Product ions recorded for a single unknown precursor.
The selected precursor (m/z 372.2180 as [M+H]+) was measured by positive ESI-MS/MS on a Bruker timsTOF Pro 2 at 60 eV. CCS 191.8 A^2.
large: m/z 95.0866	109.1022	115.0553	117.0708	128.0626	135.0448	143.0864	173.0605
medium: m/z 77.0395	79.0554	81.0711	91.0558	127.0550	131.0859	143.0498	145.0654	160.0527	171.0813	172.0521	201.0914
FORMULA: C22H29NO4
SMILES: O=C(CC1CC2CCC1C2)NCC1(c2ccc3c(c2)OCO3)CCOCC1
